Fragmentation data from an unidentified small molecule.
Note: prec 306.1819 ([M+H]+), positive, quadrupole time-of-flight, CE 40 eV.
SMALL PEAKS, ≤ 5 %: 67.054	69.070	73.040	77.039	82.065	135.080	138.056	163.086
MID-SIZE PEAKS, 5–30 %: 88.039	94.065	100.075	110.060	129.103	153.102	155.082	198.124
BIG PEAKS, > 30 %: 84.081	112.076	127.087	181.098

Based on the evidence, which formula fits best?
C16H23N3O3
SMILES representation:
Cc1cccc(OCCNC(=O)N2CCCC(C(N)=O)C2)c1
